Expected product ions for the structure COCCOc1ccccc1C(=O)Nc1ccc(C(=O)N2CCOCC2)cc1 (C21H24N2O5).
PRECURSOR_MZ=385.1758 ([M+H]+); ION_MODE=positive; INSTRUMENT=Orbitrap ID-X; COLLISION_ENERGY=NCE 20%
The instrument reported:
61.0283:32.6% C2H5O2+
119.0490:33.4% C8H7O+
147.0440:3.7% C9H7O2+
179.0703:100.0% C10H11O3+
197.0809:38.9%
230.1542:10.4%
298.1077:8.6% C17H16NO4+
385.1757:27.4% C21H25N2O5+
